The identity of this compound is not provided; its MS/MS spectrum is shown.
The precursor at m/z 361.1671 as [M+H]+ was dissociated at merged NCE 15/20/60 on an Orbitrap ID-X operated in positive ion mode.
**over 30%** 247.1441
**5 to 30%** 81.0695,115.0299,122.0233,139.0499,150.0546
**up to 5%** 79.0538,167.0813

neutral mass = 360.1598
precursor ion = C18H22FN4O3+
fragments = 247.1441 C14H19N2O2+; 150.0546 C8H8NO2+; 139.0499 C6H7N2O2+; 122.0233 C6H4NO2+; 81.0695 C6H9+
formula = C18H21FN4O3
rdbe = 10
groups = amide, pyridine, pyrimidine, aryl fluoride
smiles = CCOc1ccc(C(=O)NC2CCC(Oc3ncc(F)cn3)CC2)cn1
